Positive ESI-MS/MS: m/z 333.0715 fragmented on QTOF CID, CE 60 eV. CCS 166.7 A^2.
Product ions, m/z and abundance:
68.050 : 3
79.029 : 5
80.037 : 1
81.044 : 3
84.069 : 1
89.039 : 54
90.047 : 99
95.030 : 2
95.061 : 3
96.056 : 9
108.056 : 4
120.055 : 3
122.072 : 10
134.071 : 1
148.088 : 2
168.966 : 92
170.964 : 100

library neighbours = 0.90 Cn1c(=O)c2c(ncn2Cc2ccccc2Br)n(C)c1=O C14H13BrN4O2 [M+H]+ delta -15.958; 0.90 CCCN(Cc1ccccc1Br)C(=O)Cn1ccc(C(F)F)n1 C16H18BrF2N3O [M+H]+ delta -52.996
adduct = [M+H]+
neutral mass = 332.0637
formula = C15H17BrN4
fragments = 168.966 C7H6Br+; 122.072 C6H8N3+; 108.056 C5H6N3+; 96.056 C4H6N3+; 95.061 C5H7N2+; 90.047 C7H6+; 89.039 C7H5+; 79.029 C4H3N2+
smiles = Brc1ccccc1CN1CCN(c2cnccn2)CC1
name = 2-{4-[(2-bromophenyl)methyl]piperazin-1-yl}pyrazine
